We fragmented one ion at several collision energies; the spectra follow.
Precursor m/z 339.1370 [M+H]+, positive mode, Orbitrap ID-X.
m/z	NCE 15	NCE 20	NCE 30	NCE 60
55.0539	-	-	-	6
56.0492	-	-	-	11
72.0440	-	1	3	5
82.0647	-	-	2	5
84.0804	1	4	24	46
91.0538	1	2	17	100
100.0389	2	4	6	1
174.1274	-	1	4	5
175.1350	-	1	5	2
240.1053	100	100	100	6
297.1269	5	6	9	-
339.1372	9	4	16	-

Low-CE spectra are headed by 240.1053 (C12H18NO2S+); high-CE spectra are headed by 91.0538 (C7H7+).
Formula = C16H22N2O4S
Smiles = CC(=O)NCC(=O)N1CCC(S(=O)(=O)Cc2ccccc2)CC1
